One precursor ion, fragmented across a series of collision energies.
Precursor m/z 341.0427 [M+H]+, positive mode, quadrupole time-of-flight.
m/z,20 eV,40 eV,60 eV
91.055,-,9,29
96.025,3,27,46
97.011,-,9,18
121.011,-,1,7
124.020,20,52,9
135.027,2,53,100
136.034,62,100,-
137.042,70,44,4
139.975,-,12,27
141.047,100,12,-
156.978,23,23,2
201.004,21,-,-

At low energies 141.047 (C6H6FN2O+) dominates the spectrum; 135.027 (C8H7S+) does so at high energies.
fragments: 201.004 C8H9O2S2+, 141.047 C6H6FN2O+, 139.975 C6H4S2+, 137.042 C8H9S+, 136.034 C8H8S+, 135.027 C8H7S+, 124.020 C6H3FNO+, 97.011 C5H5S+
formula: C14H13FN2O3S2
smiles: c1cc(C(=O)NC2CC(C)S(=O)(=O)c3sccc32)ncc1F
